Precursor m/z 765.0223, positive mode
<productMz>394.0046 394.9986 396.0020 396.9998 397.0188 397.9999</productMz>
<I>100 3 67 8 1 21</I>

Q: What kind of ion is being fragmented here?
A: [2M+Na]+
Q: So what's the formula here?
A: C16H15Cl2NO3S
Q: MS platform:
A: Bruker timsTOF Pro 2
Q: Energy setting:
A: stepped 20/40/60 eV
